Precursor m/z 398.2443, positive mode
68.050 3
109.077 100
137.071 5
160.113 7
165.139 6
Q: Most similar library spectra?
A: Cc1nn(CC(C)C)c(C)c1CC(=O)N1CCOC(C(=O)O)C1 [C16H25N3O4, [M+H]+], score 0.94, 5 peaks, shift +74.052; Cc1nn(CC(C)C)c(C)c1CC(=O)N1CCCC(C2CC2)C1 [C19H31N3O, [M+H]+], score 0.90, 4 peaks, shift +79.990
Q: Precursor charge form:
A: [M+H]+
Q: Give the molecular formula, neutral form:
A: C23H31N3O3
Q: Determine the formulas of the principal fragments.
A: 165.139 C10H17N2+, 160.113 C11H14N+, 109.077 C6H9N2+
Q: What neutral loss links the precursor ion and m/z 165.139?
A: C13H15NO3
Q: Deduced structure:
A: Cc1nn(CC(C)C)c(C)c1CC(=O)N1CCC(C(=O)O)(c2ccccc2)CC1
Q: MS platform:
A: Bruker timsTOF Pro 2
Q: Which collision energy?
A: 60 eV
Q: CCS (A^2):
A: 207.6
